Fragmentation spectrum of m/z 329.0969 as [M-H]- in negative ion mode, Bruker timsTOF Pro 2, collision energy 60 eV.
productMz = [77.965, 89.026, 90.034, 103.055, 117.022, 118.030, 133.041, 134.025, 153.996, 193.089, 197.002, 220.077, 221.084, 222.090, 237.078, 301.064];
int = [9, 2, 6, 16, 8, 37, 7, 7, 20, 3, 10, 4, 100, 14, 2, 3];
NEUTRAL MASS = 330.1038
FORMULA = C17H18N2O3S
GROUPS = amide; sulfonamide; benzene ring
SMILES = NS(=O)(=O)c1ccc(NC(=O)c2ccc(C3CCC3)cc2)cc1
